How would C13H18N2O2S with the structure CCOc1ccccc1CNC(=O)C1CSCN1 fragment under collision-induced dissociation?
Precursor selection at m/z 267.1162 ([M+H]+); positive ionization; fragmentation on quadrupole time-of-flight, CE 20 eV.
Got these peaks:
91.0548 (12) C7H7+
107.0495 (2) C7H7O+
107.0863 (5) C8H11+
135.0810 (100) C9H11O+
145.0439 (2) C5H9N2OS+
CCS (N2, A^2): 159.5
